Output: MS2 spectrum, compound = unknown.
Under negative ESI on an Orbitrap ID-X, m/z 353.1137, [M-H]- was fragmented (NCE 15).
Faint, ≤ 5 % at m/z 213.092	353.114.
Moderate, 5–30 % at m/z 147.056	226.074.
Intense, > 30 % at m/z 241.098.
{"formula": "C19H18N2O5", "smiles": "COc1ccc(C2=NN(C(=O)C3CC3C(=O)O)C(c3ccco3)C2)cc1"}
